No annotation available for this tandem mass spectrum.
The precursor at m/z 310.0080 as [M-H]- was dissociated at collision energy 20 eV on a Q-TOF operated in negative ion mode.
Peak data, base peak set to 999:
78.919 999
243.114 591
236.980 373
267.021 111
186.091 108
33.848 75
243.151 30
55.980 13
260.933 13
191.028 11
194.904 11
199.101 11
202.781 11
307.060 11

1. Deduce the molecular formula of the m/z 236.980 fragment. C10H8BrNO-
2. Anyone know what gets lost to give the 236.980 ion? C3H5O2
3. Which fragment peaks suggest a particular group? 78.919 = bromide
4. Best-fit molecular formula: C13H14BrNO3
5. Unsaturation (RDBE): 7
6. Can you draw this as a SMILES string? CC(C(=O)O)C(=O)NC1(c2ccc(Br)cc2)CC1
